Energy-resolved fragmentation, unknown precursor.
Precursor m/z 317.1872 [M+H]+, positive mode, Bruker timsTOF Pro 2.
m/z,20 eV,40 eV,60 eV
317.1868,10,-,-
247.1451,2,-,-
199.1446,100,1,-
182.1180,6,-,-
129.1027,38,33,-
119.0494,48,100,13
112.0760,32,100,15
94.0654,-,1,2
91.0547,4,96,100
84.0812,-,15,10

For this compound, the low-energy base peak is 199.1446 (C10H19N2O2+) and the high-energy base peak is 91.0547 (C7H7+).
fragments: 199.1446 C10H19N2O2+; 129.1027 C6H13N2O+; 119.0494 C8H7O+; 112.0760 C6H10NO+; 91.0547 C7H7+; 84.0812 C5H10N+
formula: C18H24N2O3
smiles: CC(C)C(=O)N1CCC(C(=O)NC2COc3ccccc32)CC1
